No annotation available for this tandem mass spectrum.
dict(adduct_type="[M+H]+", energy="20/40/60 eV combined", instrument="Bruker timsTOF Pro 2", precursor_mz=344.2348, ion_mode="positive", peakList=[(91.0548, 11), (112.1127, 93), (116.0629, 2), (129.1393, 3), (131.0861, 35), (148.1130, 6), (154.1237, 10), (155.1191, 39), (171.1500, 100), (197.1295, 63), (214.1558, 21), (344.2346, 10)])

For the [M+H]+ case the neutral comes to 344.2348 - 1.0073 = 343.2275 Da.
At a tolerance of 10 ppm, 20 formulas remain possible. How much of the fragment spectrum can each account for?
C17H30FN3O3 +1.2 ppm, 91%
C20H29N3O2 +4.5 ppm, 100%
C17H33N3O2S -5.3 ppm, 90%
Looks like C20H29N3O2 is the answer: fragments fit, +4.5 ppm, RDBE 8.
Can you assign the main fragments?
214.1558 C10H20N3O2+, loss of C10H10
197.1295 C10H17N2O2+, loss of C10H13N
171.1500 C9H19N2O+, loss of C11H11NO
155.1191 C8H15N2O+, loss of C12H15NO
154.1237 C9H16NO+, loss of C11H14N2O
148.1130 C10H14N+, loss of C10H16N2O2
131.0861 C10H11+, loss of C10H19N3O2
112.1127 C7H14N+, loss of C13H16N2O2
91.0548 C7H7+, loss of C13H23N3O2; benzyl/tropylium
These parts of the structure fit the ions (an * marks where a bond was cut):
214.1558 *NC(=O)NCCC1CCN(C(C)=O)CC1
197.1295 *C(=O)NCCC1CCN(C(C)=O)CC1
171.1500 *NCCC1CCN(C(C)=O)CC1
154.1237 *CCC1CCN(C(C)=O)CC1
Compound: C(=O)(NCCC1CCN(C(C)=O)CC1)NC1(C)Cc2ccccc2C1; Formula: C20H29N3O2
